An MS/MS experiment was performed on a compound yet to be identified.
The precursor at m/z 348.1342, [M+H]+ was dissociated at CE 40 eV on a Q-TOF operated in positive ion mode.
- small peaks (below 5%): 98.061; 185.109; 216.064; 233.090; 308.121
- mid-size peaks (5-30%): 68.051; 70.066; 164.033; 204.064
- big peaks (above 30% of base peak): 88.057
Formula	C15H17F4N3O2
Smiles	O=C(C1CC(F)CN1)N1CCC(Oc2ccc(C(F)(F)F)cn2)C1
Name	2-({1-[(2R,4S)-4-fluoropyrrolidine-2-carbonyl]pyrrolidin-3-yl}oxy)-5-(trifluoromethyl)pyridine
